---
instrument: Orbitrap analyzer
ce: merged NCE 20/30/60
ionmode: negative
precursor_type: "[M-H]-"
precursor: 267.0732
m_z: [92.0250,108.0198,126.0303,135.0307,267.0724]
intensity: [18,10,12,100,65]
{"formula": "C10H12N4O5", "smiles": "O=c1nc[nH]c2c1ncn2C1OC(CO)C(O)C1O", "name": "inosine"}
